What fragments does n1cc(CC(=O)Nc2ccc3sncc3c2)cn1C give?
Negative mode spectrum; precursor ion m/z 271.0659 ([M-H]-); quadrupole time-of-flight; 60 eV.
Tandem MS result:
     mass rel. int. Annotation
-----------------------------
 106.0165        27  C5H2N2O-
 115.0303       436
 117.0461       882
 120.9983        68
 133.0019        82
 147.0025       362  C7H3N2S-
 148.0103       999  C7H4N2S-
 174.9977       452 C8H3N2OS-
Ion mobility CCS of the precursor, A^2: 167.1
